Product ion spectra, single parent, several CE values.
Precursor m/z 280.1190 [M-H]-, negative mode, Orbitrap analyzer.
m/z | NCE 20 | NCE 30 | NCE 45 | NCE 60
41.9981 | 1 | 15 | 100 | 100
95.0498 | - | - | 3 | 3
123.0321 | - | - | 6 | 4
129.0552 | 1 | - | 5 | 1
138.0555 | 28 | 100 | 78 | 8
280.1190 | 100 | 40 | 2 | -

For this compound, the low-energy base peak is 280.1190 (C14H18NO5-) and the high-energy base peak is 41.9981 (CNO-).
1. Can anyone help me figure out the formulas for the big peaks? 138.0555 C7H8NO2-, 41.9981 CNO-
2. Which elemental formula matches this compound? C14H19NO5
3. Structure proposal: Cc1cc(C(=O)NCC2(C(=O)O)CCOCC2)c(C)o1
